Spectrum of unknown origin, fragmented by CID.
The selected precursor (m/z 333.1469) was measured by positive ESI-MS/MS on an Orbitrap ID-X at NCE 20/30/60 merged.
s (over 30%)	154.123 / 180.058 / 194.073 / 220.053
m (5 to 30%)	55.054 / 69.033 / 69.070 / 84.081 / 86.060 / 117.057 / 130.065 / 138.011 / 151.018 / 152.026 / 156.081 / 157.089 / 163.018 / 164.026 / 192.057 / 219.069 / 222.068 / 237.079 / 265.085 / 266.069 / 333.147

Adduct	[M+H]+
Formula	C17H21ClN4O
Smiles	c1(C(=O)NC2CCCC2)nnn(-c2ccc(Cl)cc2)c1CCC
